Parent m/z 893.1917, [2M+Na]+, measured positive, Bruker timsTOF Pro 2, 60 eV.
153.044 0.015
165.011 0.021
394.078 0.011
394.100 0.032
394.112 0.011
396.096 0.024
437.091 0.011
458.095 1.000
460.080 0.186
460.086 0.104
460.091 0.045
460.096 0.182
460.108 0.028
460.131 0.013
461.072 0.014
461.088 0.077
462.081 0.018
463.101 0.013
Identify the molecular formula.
C20H22ClN3O4S
What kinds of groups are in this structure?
amide, sulfonamide, benzene ring, piperidine, aryl chloride
Identify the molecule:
2-chloro-N-(4-acetamidophenyl)-5-(piperidine-1-sulfonyl)benzamide
Proposed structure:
CC(=O)Nc1ccc(NC(=O)c2cc(S(=O)(=O)N3CCCCC3)ccc2Cl)cc1
